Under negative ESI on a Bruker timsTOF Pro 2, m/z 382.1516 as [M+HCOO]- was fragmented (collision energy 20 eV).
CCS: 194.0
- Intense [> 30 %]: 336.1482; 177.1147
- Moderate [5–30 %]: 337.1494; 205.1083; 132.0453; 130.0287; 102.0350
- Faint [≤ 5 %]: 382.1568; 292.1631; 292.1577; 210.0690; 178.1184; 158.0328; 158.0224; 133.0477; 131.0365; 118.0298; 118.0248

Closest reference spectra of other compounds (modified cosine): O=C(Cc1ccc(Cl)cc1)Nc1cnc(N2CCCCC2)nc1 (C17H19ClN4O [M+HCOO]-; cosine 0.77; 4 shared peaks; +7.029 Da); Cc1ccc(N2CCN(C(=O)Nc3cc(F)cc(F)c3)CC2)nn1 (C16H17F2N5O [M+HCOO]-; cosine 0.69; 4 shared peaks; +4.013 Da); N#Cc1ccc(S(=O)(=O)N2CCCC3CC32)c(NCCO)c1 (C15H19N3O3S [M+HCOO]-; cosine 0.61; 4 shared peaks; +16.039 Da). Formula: C18H19N5O2. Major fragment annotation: 336.1482 C18H18N5O2-, 205.1083 C10H13N4O-, 177.1147 C9H13N4-, 132.0453 C8H6NO-, 130.0287 C8H4NO-, 102.0350 C7H4N-. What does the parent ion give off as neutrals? CH2O2 (formic acid from the adduct) to 336.1482. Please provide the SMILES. N#Cc1ccc(OCC(=O)N2CCC(Nc3cccnn3)CC2)cc1. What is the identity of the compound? 4-(2-oxo-2-{4-[(pyridazin-3-yl)amino]piperidin-1-yl}ethoxy)benzonitrile.
